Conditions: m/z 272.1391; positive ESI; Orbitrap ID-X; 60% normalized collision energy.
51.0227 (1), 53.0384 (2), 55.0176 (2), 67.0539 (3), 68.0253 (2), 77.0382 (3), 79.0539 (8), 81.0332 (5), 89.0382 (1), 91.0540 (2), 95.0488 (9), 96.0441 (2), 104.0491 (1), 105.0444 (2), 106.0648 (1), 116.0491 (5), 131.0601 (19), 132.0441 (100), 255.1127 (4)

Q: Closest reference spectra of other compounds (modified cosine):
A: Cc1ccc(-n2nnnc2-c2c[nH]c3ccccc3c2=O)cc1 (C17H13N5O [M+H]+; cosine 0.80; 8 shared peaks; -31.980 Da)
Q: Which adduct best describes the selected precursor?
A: [M+H]+
Q: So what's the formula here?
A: C15H17N3O2
Q: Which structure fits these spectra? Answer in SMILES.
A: NCc1ccc(-c2noc(C3CC4CCC3O4)n2)cc1
Q: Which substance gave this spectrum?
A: 1-[4-(5-{7-oxabicyclo[2.2.1]heptan-2-yl}-1,2,4-oxadiazol-3-yl)phenyl]methanamine
